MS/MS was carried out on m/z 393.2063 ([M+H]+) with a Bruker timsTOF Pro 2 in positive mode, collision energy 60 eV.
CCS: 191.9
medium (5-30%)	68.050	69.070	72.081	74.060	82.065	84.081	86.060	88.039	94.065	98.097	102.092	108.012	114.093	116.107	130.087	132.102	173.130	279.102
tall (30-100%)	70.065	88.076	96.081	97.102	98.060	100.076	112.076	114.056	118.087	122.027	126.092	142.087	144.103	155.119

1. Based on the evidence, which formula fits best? C17H32N2O6S
2. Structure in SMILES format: C1CCCC(C)C1OCCN1CCOC(CN(CC(=O)O)S(C)(=O)=O)C1
3. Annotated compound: 2-{N-[(4-{2-[(2-methylcyclohexyl)oxy]ethyl}morpholin-2-yl)methyl]methanesulfonamido}acetic acid
